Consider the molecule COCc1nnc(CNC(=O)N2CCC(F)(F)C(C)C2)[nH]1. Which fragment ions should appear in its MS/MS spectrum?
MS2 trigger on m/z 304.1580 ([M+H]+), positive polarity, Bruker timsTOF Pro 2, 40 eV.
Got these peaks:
s (over 30%): [99.061 126.067 137.046 142.067 162.073]
m (5 to 30%): [77.039 79.055 81.046 96.081 98.060 100.058 116.087 136.094 169.073]
w (up to 5%): [87.061 94.066 109.040 113.040 114.072 155.057]
